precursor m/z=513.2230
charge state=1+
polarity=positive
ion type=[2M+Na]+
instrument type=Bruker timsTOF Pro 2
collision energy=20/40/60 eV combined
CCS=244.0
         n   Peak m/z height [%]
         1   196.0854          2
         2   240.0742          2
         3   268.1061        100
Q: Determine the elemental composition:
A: C13H15N3O2
Q: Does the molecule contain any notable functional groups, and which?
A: ester, benzene ring, imidazole
Q: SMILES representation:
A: CCOC(=O)c1ncn(-c2ccc(C)cc2)c1N
